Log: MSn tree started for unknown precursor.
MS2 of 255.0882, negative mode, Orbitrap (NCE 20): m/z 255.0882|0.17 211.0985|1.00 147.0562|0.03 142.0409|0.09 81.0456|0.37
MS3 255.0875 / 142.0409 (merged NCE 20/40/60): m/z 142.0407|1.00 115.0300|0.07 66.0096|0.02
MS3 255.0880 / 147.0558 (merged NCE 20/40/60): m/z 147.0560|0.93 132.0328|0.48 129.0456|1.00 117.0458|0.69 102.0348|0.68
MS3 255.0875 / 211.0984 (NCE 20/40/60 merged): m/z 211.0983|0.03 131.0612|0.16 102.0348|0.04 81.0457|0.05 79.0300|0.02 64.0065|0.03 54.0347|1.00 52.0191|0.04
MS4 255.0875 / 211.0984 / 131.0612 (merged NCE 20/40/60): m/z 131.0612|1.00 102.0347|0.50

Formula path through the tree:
C13H11N4O2-, minus C5H4N2O gives C8H7N2O-
C13H11N4O2-, minus CO2 gives C12H11N4-, minus C4H4N2 gives C8H7N2-
What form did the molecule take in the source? [M-H]-. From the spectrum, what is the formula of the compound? C13H12N4O2. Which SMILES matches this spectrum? Cn1ccc(-c2nc3ccccc3n2CC(=O)O)n1.
